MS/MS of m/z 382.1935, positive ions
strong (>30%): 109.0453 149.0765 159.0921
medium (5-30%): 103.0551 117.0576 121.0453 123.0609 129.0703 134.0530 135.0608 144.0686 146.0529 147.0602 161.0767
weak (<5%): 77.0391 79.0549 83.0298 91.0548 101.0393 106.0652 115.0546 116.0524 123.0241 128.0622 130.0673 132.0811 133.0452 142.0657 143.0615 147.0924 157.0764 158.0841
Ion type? [M+H]+. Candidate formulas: C17H27F4N3S (+0.1 ppm), C22H24FN3O2 (+2.5 ppm), C9H26F3N9O2S (-5.3 ppm), C11H24FN9O5 (-5.8 ppm), C18H27N3O6 (-9.9 ppm); 62 CHNOPSFCl formulas within 10 ppm. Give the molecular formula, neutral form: C22H24FN3O2. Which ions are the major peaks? 159.0921 C10H11N2+; 149.0765 C10H10F+; 109.0453 C7H6F+. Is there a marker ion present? 109.0453 = fluorobenzyl. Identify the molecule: N-[(1,5-dimethyl-1H-1,3-benzodiazol-2-yl)methyl]-4-(3-fluorophenyl)oxane-4-carboxamide. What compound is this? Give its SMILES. Cc1ccc2c(c1)nc(CNC(=O)C1(c3cccc(F)c3)CCOCC1)n2C. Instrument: Bruker timsTOF Pro 2. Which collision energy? 60 eV. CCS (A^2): 193.0.
